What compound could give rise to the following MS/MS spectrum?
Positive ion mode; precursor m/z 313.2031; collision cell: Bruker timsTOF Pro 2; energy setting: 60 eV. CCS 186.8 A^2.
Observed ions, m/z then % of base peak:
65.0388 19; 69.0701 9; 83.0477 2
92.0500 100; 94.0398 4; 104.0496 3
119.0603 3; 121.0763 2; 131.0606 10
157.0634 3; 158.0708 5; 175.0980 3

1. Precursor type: [M+H]+
2. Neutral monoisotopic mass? 312.1950
3. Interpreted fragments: 158.0708 C9H8N3+; 94.0398 C4H4N3+; 92.0500 C6H6N+; 69.0701 C5H9+; 65.0388 C5H5+
4. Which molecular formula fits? C18H24N4O
5. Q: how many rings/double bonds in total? 9
6. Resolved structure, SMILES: CC1(C)CCCC(C(=O)Nc2cnn(Cc3ccccn3)c2)C1
7. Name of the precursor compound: 3,3-dimethyl-N-{1-[(pyridin-2-yl)methyl]-1H-pyrazol-4-yl}cyclohexane-1-carboxamide
